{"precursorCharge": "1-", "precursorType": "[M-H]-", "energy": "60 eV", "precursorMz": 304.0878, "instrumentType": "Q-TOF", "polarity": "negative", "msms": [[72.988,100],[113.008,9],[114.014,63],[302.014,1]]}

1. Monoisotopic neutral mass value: 305.0946
2. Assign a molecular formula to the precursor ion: C13H14N5O2S-
3. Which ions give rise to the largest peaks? 114.014 C3H4N3S-
4. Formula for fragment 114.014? C3H4N3S-
5. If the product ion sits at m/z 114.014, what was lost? C10H10N2O2
6. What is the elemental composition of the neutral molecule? C13H15N5O2S
7. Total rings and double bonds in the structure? 9
8. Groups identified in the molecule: amide; urea; benzene ring
9. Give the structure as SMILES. CNC(=O)c1cccc(CNC(=O)Nc2nnc(C)s2)c1
